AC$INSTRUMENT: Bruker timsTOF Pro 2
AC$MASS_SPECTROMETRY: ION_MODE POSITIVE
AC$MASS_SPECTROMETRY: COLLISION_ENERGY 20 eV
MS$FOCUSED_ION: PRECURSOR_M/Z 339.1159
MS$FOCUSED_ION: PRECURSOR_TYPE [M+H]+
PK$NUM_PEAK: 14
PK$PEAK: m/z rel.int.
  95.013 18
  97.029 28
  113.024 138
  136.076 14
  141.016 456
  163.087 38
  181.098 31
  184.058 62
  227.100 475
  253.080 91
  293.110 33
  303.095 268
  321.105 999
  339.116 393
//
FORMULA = C16H16F2N2O4
SMILES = O=C(c1c(F)cccc1F)N1CCN(C(=O)C2(C(=O)O)CC2)CC1
